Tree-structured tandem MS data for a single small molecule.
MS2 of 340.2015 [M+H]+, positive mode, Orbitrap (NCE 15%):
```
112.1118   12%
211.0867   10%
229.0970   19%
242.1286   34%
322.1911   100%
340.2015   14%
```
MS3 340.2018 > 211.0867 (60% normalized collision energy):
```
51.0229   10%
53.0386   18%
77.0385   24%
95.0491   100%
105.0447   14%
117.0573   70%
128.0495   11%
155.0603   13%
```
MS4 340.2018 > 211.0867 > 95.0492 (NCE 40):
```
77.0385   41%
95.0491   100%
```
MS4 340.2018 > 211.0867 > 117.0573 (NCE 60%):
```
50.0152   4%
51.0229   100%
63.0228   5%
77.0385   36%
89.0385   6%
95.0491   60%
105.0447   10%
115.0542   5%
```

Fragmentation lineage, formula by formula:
C20H26N3O2+ -(C7H15NO)-> C13H11N2O+ -(C7H4N2)-> C6H7O+
Formula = C20H25N3O2
Smiles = CN(CC1(O)CCCC1)C(=O)c1nn(-c2ccccc2)c2c1CCC2
